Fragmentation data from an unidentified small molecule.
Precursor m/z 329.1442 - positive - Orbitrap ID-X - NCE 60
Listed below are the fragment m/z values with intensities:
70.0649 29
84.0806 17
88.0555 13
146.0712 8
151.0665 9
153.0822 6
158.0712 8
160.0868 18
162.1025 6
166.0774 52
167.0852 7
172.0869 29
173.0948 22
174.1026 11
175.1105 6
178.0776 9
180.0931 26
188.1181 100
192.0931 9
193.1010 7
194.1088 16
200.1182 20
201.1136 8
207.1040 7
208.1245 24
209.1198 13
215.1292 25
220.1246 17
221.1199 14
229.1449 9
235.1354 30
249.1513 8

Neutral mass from [M+H]+: 329.1442 - 1.0073 = 328.1369 Da.
Accurate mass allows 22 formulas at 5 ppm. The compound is C14H21FN4O2S (0.0 ppm, 6 rings plus double bonds).
Peak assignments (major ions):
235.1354 C12H16FN4+, loss of C2H6O2S
215.1292 C12H15N4+, loss of C2H7FO2S
208.1245 C11H15FN3+, loss of C3H7NO2S
188.1181 C11H14N3+, loss of C3H8FNO2S
180.0931 C9H11FN3+, loss of C5H11NO2S
173.0948 C10H11N3+, loss of C4H11FNO2S
172.0869 C10H10N3+, loss of C4H12FNO2S
166.0774 C8H9FN3+, loss of C6H13NO2S
70.0649 C4H8N+, loss of C10H14FN3O2S
Substructure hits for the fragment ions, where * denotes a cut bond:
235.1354 *N(*)C1CCN(c2ncnc(C3CC3)c2F)CC1
208.1245 *CCN(CC*)c1ncnc(C2CC2)c1F
These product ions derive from CN(C1CCN(c2ncnc(C3CC3)c2F)CC1)S(C)(=O)=O, molecular formula C14H21FN4O2S.
